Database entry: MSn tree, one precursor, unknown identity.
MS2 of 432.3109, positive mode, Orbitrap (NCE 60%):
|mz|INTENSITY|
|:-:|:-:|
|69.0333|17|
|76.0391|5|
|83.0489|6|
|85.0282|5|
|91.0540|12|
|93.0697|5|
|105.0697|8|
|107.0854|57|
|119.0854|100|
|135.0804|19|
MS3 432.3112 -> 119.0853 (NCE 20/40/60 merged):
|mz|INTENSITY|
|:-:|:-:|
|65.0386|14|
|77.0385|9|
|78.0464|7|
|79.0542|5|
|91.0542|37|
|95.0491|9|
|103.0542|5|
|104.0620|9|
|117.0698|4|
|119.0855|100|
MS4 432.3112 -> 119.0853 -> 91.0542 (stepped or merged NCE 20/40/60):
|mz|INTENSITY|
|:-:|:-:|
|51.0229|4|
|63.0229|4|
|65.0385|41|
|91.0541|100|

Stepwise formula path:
C26H42NO4+ -(C17H31NO4)-> C9H11+ -(C2H4)-> C7H7+
ADDUCT: [M+H-H2O]+
FORMULA: C26H43NO5
CLASS: Bile acids, alcohols and derivatives
NP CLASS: Terpenoids / Steroids
SMILES: CC(CCC(=O)NCC(=O)O)C1CCC2C3C(O)CC4CC(O)CCC4(C)C3CCC12C
MAIN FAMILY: Hominidae
